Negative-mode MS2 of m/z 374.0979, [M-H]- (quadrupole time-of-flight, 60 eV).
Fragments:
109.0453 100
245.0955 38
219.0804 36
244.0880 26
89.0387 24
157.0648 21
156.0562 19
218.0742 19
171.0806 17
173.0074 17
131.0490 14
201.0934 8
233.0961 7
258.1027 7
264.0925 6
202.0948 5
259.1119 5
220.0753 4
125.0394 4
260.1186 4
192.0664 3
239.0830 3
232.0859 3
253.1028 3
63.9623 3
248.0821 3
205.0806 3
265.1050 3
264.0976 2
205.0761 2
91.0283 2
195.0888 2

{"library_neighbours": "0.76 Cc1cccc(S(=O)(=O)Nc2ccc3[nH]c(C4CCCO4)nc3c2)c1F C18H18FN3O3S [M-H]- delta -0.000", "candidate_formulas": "C18H18FN3O3S (-0.3 ppm), C20H22ClNO2S (-2.1 ppm), C20H19ClFNO3 (+3.8 ppm), C11H23FN3O6PS (+6.0 ppm), C11H12F3N9O3 (+9.7 ppm); 119 CHNOPSFCl formulas within 10 ppm", "formula": "C18H18FN3O3S", "precursor_ion": "C18H17FN3O3S-", "fragments": "156.0562 C9H6N3-; 109.0453 C7H6F-; 89.0387 C7H5-", "smiles": "Cc1cccc(F)c1S(=O)(=O)Nc1ccc2[nH]c(C3CCCO3)nc2c1"}
